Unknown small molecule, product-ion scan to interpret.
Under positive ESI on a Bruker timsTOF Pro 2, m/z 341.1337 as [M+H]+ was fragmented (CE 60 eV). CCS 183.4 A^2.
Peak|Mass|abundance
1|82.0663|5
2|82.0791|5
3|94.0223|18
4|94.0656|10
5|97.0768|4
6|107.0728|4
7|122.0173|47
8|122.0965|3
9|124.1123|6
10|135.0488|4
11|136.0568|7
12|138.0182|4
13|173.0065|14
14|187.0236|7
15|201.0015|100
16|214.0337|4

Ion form [M+H]+; neutral M computed as 341.1337 - 1.0073 = 340.1264.
Accurate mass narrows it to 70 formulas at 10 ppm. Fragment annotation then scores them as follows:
C11H16F4N6O2 -1.9 ppm, 93%
C16H21FN2O3S +2.2 ppm, 100%
C11H22ClFN6OS +4.7 ppm, 96%
C13H19F3N2O5 +5.3 ppm, 96%
Fragment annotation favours C16H21FN2O3S, with a +2.2 ppm error and RDBE of 7.
Taking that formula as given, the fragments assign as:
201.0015 C8H6FO3S+, loss of C8H16N2
173.0065 C7H6FO2S+, loss of C9H16N2O
136.0568 C8H7FN+, loss of C8H15NO3S
124.1123 C8H14N+, loss of C8H8FNO3S
122.0173 C7H3FO+, loss of C9H19N2O2S
94.0656 C6H8N+, loss of C10H14FNO3S
94.0223 C6H3F+, loss of C10H19N2O3S
Candidate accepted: CC1CC(NC(=O)c2cc(S(C)(=O)=O)ccc2F)CN1C1CC1, C16H21FN2O3S.
